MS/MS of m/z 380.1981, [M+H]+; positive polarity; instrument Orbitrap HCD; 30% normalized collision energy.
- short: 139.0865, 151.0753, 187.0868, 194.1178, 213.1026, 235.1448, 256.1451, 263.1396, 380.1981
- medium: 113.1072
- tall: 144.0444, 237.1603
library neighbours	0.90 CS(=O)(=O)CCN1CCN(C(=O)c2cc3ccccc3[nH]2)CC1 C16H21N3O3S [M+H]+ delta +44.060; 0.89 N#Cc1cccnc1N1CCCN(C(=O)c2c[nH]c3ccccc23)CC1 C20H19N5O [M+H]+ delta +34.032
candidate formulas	C19H32ClF2NS (-1.0 ppm), C15H30F4NO3P (+2.3 ppm), C22H25N3O3 (+3.2 ppm), C10H25F4N9S (+4.9 ppm); 31 CHNOPSFCl formulas within 5 ppm
formula	C22H25N3O3
precursor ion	C22H26N3O3+
fragments	263.1396 C14H19N2O3+, 237.1603 C13H21N2O2+, 187.0868 C11H11N2O+, 144.0444 C9H6NO+, 113.1072 C6H13N2+
rdbe	12
smiles	COc1ccc(OCCN2CCN(C(=O)c3cc4ccccc4[nH]3)CC2)cc1
